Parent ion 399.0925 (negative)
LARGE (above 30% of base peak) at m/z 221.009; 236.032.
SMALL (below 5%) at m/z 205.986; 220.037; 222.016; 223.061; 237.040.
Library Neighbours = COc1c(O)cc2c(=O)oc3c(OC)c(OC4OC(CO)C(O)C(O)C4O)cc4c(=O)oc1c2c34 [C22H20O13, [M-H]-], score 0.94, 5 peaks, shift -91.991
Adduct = [M-H]-
Candidate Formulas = C14H18ClFN8OS (+0.2 ppm), C13H18FN8O2PS (+0.7 ppm), C22H16N4O2S (+0.9 ppm), C17H20O11 (-2.0 ppm), C10H19F2N8O3PS (-2.2 ppm); 101 CHNOPSFCl formulas within 5 ppm
Formula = C17H20O11
Fragments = 236.032 C11H8O6-; 221.009 C10H5O6-
Class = Phenylpropanoids and polyketides > Coumarins and derivatives > Coumarin glycosides
Groups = phenol, alcohol, methoxy, glycoside, benzene ring
Smiles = COc1c(OC2OC(CO)C(O)C(O)C2O)c(OC)c2oc(=O)ccc2c1O
Name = 5-Hydroxyisofraxidin 7-beta-D-Glucoside
Instrument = Orbitrap ID-X
Collision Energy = 30% (normalized)
